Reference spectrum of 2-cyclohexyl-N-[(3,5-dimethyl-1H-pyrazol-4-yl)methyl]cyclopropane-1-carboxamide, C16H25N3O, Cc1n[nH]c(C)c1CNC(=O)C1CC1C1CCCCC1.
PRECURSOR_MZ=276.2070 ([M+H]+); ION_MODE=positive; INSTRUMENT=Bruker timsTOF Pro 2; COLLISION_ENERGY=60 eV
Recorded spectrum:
109.0764 (999), 68.0501 (164), 97.0766 (140), 82.0656 (114), 91.0550 (77), 79.0548 (36), 105.0704 (30), 81.0707 (25), 80.0498 (25), 77.0396 (22)
